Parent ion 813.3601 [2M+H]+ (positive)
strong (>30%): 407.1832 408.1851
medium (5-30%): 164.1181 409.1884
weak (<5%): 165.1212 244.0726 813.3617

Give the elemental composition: C21H22N6O3
Assign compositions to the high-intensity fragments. 407.1832 C21H23N6O3+; 164.1181 C9H14N3+
What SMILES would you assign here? Cc1noc2nc(-c3ccco3)cc(C(=O)NCCc3nnc4n3CCCCC4)c12
Instrument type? Bruker timsTOF Pro 2
CE: 20/40/60 eV combined
CCS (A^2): 261.9
